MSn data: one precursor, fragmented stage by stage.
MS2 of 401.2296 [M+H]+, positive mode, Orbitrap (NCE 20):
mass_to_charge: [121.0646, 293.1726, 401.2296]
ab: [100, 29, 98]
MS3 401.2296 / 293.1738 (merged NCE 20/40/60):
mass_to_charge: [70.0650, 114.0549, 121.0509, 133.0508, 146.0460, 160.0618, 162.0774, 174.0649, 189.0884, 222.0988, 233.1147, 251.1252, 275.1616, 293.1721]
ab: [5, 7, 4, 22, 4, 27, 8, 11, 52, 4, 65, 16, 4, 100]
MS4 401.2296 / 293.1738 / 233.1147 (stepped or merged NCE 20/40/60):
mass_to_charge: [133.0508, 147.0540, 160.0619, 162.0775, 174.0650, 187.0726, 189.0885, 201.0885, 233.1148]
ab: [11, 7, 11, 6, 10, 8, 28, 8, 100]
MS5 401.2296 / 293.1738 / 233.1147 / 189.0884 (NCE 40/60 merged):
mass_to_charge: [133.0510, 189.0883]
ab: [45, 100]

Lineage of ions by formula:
C20H29N6O3+, minus C7H8O gives C13H21N6O2+, minus C3H8O gives C10H13N6O+, minus C2H4O gives C8H9N6+
Question: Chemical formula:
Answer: C20H28N6O3
Question: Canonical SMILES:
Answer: COc1ccc(CNc2nc(N(CCO)CCO)nc3c2ncn3C(C)C)cc1
